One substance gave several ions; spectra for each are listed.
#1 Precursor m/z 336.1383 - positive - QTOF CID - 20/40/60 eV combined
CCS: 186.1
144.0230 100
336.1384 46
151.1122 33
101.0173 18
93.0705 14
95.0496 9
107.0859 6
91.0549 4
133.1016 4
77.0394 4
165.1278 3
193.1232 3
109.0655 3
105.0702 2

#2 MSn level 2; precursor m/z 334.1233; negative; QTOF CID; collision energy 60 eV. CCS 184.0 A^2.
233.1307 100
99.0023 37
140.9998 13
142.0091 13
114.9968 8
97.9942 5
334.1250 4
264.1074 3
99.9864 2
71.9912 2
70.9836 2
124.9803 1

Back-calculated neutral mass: 335.1310 from 336.1383 as [M+H]+, 335.1306 from 334.1233 as [M-H]-.
Formula: C16H21N3O3S
Fragments: from the [M-H]- precursor, 142.0091 C4H4N3OS-; 99.0023 C3H3N2S-; 97.9942 C3H2N2S-
Name: 2-[2-(3-hydroxyadamantan-1-yl)acetamido]-1,3-thiazole-5-carboxamide
Smiles: NC(=O)c1cnc(NC(=O)CC23CC4CC(CC(O)(C4)C2)C3)s1
